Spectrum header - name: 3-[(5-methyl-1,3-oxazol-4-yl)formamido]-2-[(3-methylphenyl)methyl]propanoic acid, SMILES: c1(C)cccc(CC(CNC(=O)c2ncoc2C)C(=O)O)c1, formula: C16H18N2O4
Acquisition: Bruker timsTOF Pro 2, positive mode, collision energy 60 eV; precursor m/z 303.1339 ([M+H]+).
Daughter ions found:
MINOR [<5%] | 163.014 [C7H3N2O3+] 157.059 127.056 [C10H7+] 105.071 [C8H9+] 103.053 84.082 65.039
INTERMEDIATE [5-30%] | 159.083 [C11H11O+] 131.088 [C10H11+] 129.068 128.061 68.013 [C3H2NO+]
DOMINANT [>30%] | 116.063 [C9H8+] 115.055 [C9H7+] 110.024 [C5H4NO2+] 91.055 [C7H7+]
